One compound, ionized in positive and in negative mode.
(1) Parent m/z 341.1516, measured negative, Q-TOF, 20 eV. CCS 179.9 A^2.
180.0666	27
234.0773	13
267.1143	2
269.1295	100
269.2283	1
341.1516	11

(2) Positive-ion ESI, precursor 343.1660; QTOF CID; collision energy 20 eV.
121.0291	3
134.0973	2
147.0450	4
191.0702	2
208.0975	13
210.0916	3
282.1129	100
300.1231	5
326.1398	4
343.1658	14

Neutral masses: 342.1589 from 341.1516 as [M-H]-; 342.1587 from 343.1660 as [M+H]+.
{"formula": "C19H22N2O4", "fragments": "from the [M+H]+ precursor, 326.1398 C19H20NO4+, 282.1129 C17H16NO3+, 210.0916 C14H12NO+, 208.0975 C11H14NO3+, 147.0450 C9H7O2+", "smiles": "N(CCO)C(=O)c1cccc(OC(C)C(=O)Nc2cccc(C)c2)c1", "name": "N-(2-hydroxyethyl)-3-{1-[(3-methylphenyl)carbamoyl]ethoxy}benzamide"}
